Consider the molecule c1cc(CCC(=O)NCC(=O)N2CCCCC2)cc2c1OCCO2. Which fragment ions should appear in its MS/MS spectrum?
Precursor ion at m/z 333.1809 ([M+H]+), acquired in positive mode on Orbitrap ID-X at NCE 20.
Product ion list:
- big peaks, 30-100%: 86.096 [C5H12N+]
- mid-size peaks, 5-30%: 143.118 [C7H15N2O+],248.092 [C13H14NO4+]
- small peaks, 0-5%: 149.059 [C9H9O2+],191.070 [C11H11O3+],220.097 [C12H14NO3+]
